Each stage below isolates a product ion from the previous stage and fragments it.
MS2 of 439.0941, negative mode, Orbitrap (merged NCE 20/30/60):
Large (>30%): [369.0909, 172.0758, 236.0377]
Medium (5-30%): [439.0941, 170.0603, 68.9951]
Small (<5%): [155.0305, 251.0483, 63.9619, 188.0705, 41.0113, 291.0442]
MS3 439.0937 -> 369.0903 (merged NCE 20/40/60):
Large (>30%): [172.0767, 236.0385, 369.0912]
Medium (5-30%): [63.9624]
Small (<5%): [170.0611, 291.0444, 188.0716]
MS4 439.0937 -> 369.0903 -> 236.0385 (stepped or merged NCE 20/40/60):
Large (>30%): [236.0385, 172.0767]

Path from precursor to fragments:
C20H18F3N2O4S- -(CHF3)-> C19H17N2O4S- -(C8H7NO)-> C11H10NO3S-
Adduct: [M-H]-
Formula: C20H19F3N2O4S
Smiles: c1cccc(C(O)(CNS(=O)(=O)c2cc3c4c(c2)CCN4C(=O)CC3)C(F)(F)F)c1
